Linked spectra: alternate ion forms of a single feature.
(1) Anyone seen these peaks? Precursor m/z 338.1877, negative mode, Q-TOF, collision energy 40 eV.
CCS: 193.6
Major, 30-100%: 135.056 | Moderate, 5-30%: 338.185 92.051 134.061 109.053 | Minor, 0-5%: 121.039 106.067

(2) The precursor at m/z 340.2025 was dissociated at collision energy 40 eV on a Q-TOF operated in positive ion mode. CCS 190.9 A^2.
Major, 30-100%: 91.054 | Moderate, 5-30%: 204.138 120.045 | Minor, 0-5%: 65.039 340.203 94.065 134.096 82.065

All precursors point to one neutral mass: 339.1950 from 338.1877 as [M-H]-, 339.1952 from 340.2025 as [M+H]+.
- What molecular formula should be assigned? C20H25N3O2
- Annotated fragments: from the [M-H]- precursor, 135.056 C7H7N2O-; 134.061 C8H8NO-; 121.039 C6H5N2O-; 109.053 C6H7NO-; 92.051 C6H6N-
- SMILES: Cc1cncc(C(=O)NC2CN(Cc3ccccc3)CCC2CO)c1
